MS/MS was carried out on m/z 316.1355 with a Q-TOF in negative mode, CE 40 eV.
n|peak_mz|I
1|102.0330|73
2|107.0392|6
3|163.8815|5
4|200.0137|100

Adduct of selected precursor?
[M-H]-
Mass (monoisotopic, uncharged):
317.1427
Molecular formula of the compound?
C18H20FNO3
Count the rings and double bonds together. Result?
9
Canonical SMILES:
O=C(NC(c1ccccc1)c1ccc(F)cc1)C(O)CCCO
